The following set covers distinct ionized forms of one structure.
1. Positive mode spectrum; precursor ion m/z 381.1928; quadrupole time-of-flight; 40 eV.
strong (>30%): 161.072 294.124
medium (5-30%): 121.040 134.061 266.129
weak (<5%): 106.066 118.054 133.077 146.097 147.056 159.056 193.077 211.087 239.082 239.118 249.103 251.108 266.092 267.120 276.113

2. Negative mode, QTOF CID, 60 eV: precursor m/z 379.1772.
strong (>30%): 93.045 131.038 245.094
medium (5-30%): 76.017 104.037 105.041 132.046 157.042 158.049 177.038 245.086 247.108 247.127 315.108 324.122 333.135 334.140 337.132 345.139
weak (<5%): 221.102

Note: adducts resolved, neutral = 380.1855 from 381.1928 as [M+H]+; 380.1845 from 379.1772 as [M-H]-.
Q: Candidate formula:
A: C21H24N4O3
Q: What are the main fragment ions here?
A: from the [M+H]+ precursor, 294.124 C17H16N3O2+; 266.129 C16H16N3O+; 161.072 C9H9N2O+; 134.061 C8H8NO+; 121.040 C6H5N2O+
Q: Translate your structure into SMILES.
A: Cc1ccc(C(=O)N2CCOCC2)cc1NC(=O)c1ccc(NC2CC2)nc1
Q: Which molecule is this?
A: 6-(cyclopropylamino)-N-[2-methyl-5-(morpholine-4-carbonyl)phenyl]pyridine-3-carboxamide
